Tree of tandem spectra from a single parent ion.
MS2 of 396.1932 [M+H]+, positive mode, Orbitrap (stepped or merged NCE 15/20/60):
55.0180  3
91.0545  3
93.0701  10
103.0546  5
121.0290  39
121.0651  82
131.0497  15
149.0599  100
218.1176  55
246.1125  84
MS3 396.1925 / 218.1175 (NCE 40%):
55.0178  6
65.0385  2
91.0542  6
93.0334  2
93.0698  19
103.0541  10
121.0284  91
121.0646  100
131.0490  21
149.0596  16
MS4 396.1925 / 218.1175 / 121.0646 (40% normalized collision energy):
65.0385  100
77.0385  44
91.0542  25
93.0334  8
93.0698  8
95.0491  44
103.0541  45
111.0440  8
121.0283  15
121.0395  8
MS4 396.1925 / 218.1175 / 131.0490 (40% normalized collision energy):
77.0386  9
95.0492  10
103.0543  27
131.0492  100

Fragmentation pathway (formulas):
C22H26N3O4+, minus C9H10N2O2 gives C13H16NO2+, minus C5H7NO gives C8H9O+
C22H26N3O4+, minus C9H10N2O2 gives C13H16NO2+, minus C4H9NO gives C9H7O+
Proposed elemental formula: C22H25N3O4
Top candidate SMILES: CCOc1ccccc1C(=O)N1CCCC1C(=O)Nc1cccc(C(=O)NC)c1
